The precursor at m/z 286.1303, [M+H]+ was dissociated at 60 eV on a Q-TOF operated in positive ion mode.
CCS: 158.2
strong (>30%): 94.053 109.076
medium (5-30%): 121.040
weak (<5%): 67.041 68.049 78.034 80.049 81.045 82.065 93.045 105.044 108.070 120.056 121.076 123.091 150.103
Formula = C14H15N5O2
Smiles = Cn1cnc2c1CCN(Cc1nc(-c3ccoc3)no1)C2
